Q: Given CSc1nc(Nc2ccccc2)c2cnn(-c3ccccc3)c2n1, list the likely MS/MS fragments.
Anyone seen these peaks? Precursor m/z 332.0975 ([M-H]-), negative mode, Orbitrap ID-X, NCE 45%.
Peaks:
(65.014;19)
(90.009;10)
(117.020;14)
(117.045;24)
(141.045;100)
(286.109;21)
(316.065;39)
(332.096;22)
